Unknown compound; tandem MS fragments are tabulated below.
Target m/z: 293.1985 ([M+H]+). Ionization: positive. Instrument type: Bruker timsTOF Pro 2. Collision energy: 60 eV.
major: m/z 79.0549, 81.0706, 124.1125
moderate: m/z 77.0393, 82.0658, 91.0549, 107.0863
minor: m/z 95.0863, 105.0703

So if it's [M+H]+, the molecule itself is 293.1985 - 1.0073 = 292.1912 Da.
10 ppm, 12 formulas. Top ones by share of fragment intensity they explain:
C8H24N10S +2.1 ppm, 92%
C15H24N4O2 +4.4 ppm, 100%
C20H24N2 -9.3 ppm, 100%
Fragments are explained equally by C15H24N4O2 and C20H24N2; identified formula C15H24N4O2 (+4.4 ppm, RDBE 6).
How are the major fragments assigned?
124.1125 C8H14N+, loss of C7H11N3O2
107.0863 C8H11+, loss of C7H14N4O2
82.0658 C5H8N+, loss of C10H17N3O2
81.0706 C6H9+, loss of C9H16N4O2
79.0549 C6H7+, loss of C9H18N4O2
Which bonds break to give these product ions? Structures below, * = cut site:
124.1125 *C1CC2CCCCC2N1
81.0706 *C1CCCCC1*
79.0549 *C1CCCCC1*
Assigned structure CCc1noc(CN(C)C(=O)C2CC3CCCCC3N2)n1; molecular formula C15H24N4O2.
